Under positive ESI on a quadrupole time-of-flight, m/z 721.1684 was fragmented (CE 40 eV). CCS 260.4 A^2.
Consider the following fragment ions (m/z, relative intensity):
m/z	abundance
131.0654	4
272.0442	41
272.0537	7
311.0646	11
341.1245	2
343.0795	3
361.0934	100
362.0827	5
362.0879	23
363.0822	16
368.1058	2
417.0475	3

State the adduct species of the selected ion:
[2M+H]+
Composition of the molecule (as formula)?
C14H20N2O5S2
Which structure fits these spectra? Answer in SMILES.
CC1CCN(S(=O)(=O)c2ccc(C(=O)NC(C)C(=O)O)s2)CC1
